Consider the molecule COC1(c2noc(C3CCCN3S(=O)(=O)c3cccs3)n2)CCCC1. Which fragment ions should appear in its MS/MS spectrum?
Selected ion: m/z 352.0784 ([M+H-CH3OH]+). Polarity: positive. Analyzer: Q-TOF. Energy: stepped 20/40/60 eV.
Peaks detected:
70.0662 12 C4H8N+
98.9909 35
146.9573 23 C4H3O2S2+
153.0056 2
157.9509 2 C5H2O2S2+
161.0985 5
176.0820 3 C9H10N3O+
216.0158 100 C8H10NO2S2+
263.9973 2
352.0716 3
